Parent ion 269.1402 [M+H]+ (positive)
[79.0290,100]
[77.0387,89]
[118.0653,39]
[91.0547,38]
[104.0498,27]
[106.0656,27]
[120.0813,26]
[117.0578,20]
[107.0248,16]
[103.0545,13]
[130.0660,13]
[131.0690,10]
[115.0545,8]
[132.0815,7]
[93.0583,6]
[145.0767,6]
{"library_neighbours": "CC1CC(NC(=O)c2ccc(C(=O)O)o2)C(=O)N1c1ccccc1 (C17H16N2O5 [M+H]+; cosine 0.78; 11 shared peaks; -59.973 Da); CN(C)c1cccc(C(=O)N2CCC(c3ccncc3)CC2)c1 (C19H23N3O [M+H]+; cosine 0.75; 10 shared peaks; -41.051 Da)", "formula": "C15H16N4O", "fragments": "120.0813 C8H10N+, 118.0653 C8H8N+, 117.0578 C8H7N+, 106.0656 C7H8N+, 104.0498 C7H6N+, 91.0547 C7H7+, 79.0290 C4H3N2+, 77.0387 C6H5+", "smiles": "c1ccccc1N1CCN(c2oc(C)nc2C#N)CC1", "instrument": "Bruker timsTOF Pro 2", "collision_energy": "60 eV", "ccs": "164.9"}
